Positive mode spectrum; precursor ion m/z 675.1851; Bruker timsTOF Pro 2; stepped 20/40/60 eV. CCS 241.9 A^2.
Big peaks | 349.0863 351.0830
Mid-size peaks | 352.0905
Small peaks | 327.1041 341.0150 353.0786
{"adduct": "[2M+Na]+", "formula": "C14H19ClN4OS"}
